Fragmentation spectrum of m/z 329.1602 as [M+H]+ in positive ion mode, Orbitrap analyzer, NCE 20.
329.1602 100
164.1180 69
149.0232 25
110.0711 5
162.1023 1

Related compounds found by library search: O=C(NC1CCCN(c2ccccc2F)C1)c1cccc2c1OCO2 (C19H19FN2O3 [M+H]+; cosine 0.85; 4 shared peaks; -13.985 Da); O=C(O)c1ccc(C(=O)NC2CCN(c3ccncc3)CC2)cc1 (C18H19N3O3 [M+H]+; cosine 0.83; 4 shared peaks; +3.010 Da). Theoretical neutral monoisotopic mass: 328.1535. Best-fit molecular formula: C17H20N4O3. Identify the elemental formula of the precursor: C17H21N4O3+. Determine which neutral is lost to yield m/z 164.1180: C8H7NO3. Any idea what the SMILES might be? C1Oc2ccc(C(=O)NC3CCN(c4cc(C)[nH]n4)CC3)cc2O1.
